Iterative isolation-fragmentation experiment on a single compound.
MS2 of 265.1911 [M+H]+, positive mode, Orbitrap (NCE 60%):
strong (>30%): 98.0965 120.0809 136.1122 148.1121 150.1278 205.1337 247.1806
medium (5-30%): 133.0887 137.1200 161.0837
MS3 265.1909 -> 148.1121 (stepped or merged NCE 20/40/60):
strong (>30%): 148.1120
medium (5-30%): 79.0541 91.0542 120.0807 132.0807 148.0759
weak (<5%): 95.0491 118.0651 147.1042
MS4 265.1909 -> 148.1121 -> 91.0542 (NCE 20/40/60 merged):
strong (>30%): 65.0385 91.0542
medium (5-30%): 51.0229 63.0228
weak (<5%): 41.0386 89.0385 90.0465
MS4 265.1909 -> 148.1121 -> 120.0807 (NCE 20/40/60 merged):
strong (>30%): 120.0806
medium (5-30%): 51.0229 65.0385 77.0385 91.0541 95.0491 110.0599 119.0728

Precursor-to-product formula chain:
C15H25N2O2+ -(C5H11NO2)-> C10H14N+ -(C3H7N)-> C7H7+
C15H25N2O2+ -(C5H11NO2)-> C10H14N+ -(C2H4)-> C8H10N+
Q: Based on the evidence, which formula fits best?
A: C15H24N2O2
Q: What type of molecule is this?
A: Matrine alkaloids
Q: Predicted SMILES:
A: O=C1CCCC2C3CCC[N+]4([O-])CCCC(CN12)C34
Q: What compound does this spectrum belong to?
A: Oxymatrine
